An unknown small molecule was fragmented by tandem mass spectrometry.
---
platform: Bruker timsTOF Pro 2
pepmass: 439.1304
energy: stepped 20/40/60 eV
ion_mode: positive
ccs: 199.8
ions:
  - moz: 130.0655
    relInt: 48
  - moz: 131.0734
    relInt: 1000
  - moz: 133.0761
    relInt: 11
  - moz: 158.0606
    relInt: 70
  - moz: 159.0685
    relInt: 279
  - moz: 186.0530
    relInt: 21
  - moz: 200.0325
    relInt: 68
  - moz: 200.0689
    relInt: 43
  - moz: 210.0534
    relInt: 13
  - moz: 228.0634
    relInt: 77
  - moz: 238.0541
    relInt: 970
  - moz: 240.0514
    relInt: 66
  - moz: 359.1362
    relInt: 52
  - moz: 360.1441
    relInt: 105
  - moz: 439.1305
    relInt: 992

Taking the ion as [M+H]+, the neutral mass is 439.1304 - 1.0073 = 438.1231 Da.
Mass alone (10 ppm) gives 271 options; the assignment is C21H21F3N2O3S, error +1.4 ppm, RDBE 11.
Assign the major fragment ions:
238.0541 C11H12NO3S+, loss of C10H10F3N
228.0634 C11H9F3NO+, loss of C10H13NO2S
200.0325 C9H5F3NO+, loss of C12H17NO2S
158.0606 C10H8NO+, loss of C11H14F3NO2S
131.0734 C9H9N+, loss of C12H13F3NO3S
Taken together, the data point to CS(=O)(=O)N1CCCc2cc(C(=O)N3CCCc4cc(C(F)(F)F)ccc43)ccc21 (C21H21F3N2O3S).
